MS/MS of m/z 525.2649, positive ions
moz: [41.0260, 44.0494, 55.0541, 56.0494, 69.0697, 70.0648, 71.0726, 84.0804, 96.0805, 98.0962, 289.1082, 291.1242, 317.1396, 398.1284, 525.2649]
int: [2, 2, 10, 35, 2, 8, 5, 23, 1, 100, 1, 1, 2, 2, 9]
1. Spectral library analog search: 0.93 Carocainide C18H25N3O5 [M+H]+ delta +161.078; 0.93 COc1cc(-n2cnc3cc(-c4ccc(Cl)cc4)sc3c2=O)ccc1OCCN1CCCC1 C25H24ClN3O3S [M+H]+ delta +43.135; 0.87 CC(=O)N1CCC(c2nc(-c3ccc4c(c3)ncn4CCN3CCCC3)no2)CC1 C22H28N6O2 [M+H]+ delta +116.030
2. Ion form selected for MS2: [M+H]+
3. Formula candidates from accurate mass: C22H39F3N6OS2 (-0.5 ppm), C27H36N6O3S (+1.3 ppm), C16H38F2N8O7S (+4.6 ppm); 142 CHNOPSFCl formulas within 5 ppm
4. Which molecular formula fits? C27H36N6O3S
5. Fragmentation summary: 98.0962 C6H12N+; 84.0804 C5H10N+; 70.0648 C4H8N+; 56.0494 C3H6N+; 55.0541 C4H7+
6. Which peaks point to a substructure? 70.0648 = pyrrolinium (proline/pyrrolidine immonium)
7. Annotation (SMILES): Cc1cnc(Nc2ccc(OCCN3CCCC3)cc2)nc1Nc1cccc(S(=O)(=O)NC(C)(C)C)c1
8. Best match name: Fedratinib
9. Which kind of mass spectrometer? Orbitrap ID-X, MSn scans merged into one pseudo-MS2
10. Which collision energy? NCE 20/40/45/60 merged
